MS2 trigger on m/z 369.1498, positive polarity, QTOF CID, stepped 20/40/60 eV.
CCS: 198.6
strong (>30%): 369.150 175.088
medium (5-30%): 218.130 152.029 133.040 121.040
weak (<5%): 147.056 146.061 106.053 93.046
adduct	[M+H]+
formula	C18H20N6OS
fragments	218.130 C12H16N3O+; 175.088 C10H11N2O+; 152.029 C6H6N3S+; 133.040 C7H5N2O+; 121.040 C6H5N2O+
smiles	O=C(NCCNc1ncnc2sccc12)c1ccc(NCC2CC2)nc1
